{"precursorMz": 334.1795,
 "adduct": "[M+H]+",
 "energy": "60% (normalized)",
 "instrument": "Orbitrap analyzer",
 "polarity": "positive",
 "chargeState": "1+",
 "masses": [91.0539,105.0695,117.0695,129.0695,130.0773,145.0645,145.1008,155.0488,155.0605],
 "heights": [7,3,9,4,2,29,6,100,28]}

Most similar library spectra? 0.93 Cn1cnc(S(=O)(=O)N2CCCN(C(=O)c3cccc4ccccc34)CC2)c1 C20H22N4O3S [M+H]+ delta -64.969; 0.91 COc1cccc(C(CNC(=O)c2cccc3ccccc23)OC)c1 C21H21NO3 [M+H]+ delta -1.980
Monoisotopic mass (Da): 333.1729
Which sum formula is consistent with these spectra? C22H23NO2
Please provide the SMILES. O=C(NCC(C)(O)CCc1ccccc1)c1cccc2ccccc12
